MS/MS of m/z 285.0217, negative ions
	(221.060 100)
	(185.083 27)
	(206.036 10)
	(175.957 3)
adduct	[M-H]-
candidate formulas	C10H11ClN4O2S (-0.5 ppm), C7H14N2O6S2 (-1.2 ppm), C8H13ClFN2O4P (+1.5 ppm), C8H7FN6O3S (+1.9 ppm), C10H16ClFO2S2 (+8.9 ppm); 52 CHNOPSFCl formulas within 10 ppm
formula	C10H11ClN4O2S
smiles	CCc1nc(CS(=O)(=O)c2ccc(Cl)cn2)n[nH]1
instrument	Bruker timsTOF Pro 2
collision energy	20 eV
ccs	162.8
